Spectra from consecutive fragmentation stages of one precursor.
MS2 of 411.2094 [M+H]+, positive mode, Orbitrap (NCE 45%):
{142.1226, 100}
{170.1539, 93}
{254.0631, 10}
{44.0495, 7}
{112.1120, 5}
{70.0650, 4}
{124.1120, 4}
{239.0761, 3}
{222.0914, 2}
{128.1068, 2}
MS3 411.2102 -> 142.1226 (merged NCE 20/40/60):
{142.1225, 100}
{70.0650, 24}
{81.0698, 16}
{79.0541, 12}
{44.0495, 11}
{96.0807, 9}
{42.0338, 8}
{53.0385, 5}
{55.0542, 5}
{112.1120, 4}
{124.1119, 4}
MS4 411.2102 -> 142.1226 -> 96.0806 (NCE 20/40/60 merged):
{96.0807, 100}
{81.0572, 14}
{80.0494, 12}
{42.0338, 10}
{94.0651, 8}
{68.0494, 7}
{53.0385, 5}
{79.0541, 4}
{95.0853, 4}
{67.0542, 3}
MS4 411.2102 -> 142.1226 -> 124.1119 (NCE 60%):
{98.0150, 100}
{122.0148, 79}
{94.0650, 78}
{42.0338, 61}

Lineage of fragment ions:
C24H31N2O2S+ -(C16H15NOS)-> C8H16NO+ -(C2H6O)-> C6H10N+
C24H31N2O2S+ -(C16H15NOS)-> C8H16NO+ -(H2O)-> C8H14N+
Neutral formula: C24H30N2O2S. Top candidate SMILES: CC(=O)c1ccc2c(c1)N(CCCN1CCC(CCO)CC1)c1ccccc1S2. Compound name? Piperacetazine.
